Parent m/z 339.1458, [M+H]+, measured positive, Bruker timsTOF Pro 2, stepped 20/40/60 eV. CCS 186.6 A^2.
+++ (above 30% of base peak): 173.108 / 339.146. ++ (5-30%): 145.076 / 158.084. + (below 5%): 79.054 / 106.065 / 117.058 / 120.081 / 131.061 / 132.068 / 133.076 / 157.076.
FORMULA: C18H18N4O3
SMILES: Cc1ccc2c(c1)nc(CCNC(=O)c1ccc([N+](=O)[O-])cc1)n2C
